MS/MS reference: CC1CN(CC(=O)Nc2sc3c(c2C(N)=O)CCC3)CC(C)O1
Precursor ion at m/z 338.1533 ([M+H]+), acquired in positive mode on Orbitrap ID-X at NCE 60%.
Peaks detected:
+++ over 30% | 128.1067 [C7H14NO+]
++ 5 to 30% | 70.0648 [C4H8N+],110.0961 [C7H12N+],178.0320 [C9H8NOS+]
+ up to 5% | 71.0726 [C4H9N+],84.0804 [C5H10N+],86.0597 [C4H8NO+],86.0961 [C5H12N+],196.0426 [C9H10NO2S+]
